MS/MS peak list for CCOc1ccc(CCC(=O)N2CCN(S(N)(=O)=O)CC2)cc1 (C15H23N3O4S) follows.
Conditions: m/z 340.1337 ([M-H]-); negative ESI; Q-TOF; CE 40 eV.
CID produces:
m/z,rel_int,Annotation
77.9657,45,NO2S-
78.9733,18,HNO2S-
79.9813,11,H2NO2S-
94.9918,14,H3N2O2S-
119.0504,8,C8H7O-
164.0500,100,C4H10N3O2S-
192.1025,14,C11H14NO2-
261.1616,6,C15H21N2O2-
